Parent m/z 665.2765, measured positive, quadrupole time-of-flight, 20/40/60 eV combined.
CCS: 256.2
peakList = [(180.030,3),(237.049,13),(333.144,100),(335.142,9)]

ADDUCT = [2M+H]+
NEUTRAL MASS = 332.1359
FORMULA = C18H21FN2OS
SMILES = CN(C(=O)c1cnc(-c2ccccc2F)s1)C1CCCCCC1
